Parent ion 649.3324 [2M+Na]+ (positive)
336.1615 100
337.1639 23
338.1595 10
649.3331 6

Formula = C16H27NO3S
Precursor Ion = C32H54N2NaO6S2+
Fragments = 336.1615 C16H27NNaO3S+
Instrument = Bruker timsTOF Pro 2
Collision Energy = 20 eV
Ccs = 246.1
